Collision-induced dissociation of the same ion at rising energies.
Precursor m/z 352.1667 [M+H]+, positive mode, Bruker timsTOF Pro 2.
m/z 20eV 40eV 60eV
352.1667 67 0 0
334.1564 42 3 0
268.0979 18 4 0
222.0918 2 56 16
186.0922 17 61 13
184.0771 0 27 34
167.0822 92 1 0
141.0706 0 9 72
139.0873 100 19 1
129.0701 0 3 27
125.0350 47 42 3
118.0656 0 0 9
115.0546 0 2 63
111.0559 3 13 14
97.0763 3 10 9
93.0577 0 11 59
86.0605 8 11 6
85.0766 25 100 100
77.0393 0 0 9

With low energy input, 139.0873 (C7H11N2O+) is the prominent product ion; with high energy input, 85.0766 (C4H9N2+) is.
Identify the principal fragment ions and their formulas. 334.1564 C20H20N3O2+, 222.0918 C15H12NO+, 186.0922 C12H12NO+, 184.0771 C12H10NO+, 167.0822 C8H11N2O2+, 141.0706 C11H9+, 139.0873 C7H11N2O+, 125.0350 C5H5N2O2+
Formula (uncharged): C20H21N3O3
Report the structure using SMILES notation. CCCc1noc(CCC(=O)Nc2ccc(Oc3ccccc3)cc2)n1
Best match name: N-(4-phenoxyphenyl)-3-(3-propyl-1,2,4-oxadiazol-5-yl)propanamide
